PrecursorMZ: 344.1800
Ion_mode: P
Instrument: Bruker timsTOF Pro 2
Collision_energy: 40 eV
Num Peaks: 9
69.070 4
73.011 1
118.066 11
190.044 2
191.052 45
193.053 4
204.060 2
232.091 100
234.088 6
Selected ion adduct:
[M+H]+
Provide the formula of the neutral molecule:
C19H25N3OS
Annotated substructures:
thioether; benzene ring
Annotated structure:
C=CCn1c(SC2CC(C)OC(C)C2)nnc1-c1cccc(C)c1
